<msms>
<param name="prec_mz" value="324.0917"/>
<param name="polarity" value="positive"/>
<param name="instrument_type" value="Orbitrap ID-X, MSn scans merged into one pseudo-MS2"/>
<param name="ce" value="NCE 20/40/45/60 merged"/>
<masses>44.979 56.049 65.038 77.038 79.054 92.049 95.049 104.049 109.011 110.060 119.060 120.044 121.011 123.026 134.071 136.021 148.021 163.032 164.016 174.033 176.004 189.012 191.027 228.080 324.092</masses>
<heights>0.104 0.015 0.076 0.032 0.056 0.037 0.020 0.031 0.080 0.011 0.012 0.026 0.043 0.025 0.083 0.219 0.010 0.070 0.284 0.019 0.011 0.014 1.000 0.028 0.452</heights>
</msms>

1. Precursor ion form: [M+H]+
2. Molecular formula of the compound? C16H13N5OS
3. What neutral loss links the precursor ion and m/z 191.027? C7H7N3
4. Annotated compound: 2-methyl-N-(4-methyl-1,3-benzothiazol-2-yl)imidazo[1,2-b]pyridazine-6-carboxamide
5. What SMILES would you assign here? Cc1cn2nc(C(=O)Nc3nc4c(C)cccc4s3)ccc2n1
